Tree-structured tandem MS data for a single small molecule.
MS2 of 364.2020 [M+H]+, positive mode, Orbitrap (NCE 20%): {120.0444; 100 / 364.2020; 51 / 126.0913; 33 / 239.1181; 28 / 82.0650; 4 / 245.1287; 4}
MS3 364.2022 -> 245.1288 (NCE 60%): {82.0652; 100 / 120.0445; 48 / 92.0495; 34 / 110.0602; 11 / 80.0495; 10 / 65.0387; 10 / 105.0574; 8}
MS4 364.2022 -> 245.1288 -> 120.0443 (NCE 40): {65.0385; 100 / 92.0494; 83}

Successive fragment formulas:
C22H26N3O2+ -(C8H9N)-> C14H17N2O2+ -(C7H11NO)-> C7H6NO+
1. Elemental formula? C22H25N3O2
2. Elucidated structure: O=C(CCC1CCNC1)Nc1ccc(C(=O)N2CCc3ccccc32)cc1
